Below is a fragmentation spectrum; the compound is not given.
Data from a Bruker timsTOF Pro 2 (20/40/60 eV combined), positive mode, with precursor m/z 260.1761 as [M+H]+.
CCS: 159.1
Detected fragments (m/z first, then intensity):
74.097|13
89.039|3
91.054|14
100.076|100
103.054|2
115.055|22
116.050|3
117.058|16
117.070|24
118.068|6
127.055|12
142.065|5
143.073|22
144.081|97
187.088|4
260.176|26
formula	C15H21N3O
name	1-[2-(1H-indol-5-yl)ethyl]-3-methyl-3-(propan-2-yl)urea
smiles	CC(C)N(C)C(=O)NCCc1ccc2[nH]ccc2c1
